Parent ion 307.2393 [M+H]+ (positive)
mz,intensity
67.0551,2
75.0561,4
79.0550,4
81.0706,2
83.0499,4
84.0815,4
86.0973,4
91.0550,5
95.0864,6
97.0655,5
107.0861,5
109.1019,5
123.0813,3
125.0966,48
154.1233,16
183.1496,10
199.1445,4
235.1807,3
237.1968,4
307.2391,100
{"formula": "C18H30N2O2", "precursor_ion": "C18H31N2O2+", "smiles": "CC1(C)C(NCC(=O)NCCC2=CCCCC2)C2CCOC21", "instrument": "Bruker timsTOF Pro 2", "collision_energy": "20/40/60 eV combined"}
